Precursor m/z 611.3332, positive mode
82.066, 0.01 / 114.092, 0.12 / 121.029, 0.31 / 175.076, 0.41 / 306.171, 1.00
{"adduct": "[2M+H]+", "formula": "C17H23NO4", "fragments": "306.171 C17H24NO4+; 175.076 C11H11O2+; 121.029 C7H5O2+", "groups": "amide, alcohol, methoxy, benzene ring, pyrrolidine", "smiles": "COC1CC(CO)N(C(=O)c2ccc(OCC3CC3)cc2)C1", "instrument": "Bruker timsTOF Pro 2", "collision_energy": "20/40/60 eV combined", "ccs": "253.2"}
